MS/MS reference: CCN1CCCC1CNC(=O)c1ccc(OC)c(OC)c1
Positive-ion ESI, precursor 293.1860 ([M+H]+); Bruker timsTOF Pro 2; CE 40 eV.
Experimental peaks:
'77.0397': 4 | '79.0551': 2 | '84.0814': 4 | '94.0420': 3 | '109.0654': 3 | '112.1127': 20 | '122.0367': 5 | '137.0606': 18 | '165.0553': 100
CCS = 172.3
